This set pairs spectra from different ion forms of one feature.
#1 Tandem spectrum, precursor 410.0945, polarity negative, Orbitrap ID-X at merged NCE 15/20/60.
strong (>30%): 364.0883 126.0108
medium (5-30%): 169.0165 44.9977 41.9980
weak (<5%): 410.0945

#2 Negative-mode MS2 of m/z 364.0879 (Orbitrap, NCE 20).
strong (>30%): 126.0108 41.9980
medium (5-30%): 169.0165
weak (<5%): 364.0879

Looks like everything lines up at 365.0963 from 410.0945 as [M+HCOO]-, 365.0952 from 364.0879 as [M-H]- neutral.
FORMULA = C17H20ClN3O2S
FRAGMENTS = from the [M-H]- precursor, 41.9980 CNO-
SMILES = O=C(NCC(c1cccs1)N1CCOCC1)Nc1cccc(Cl)c1
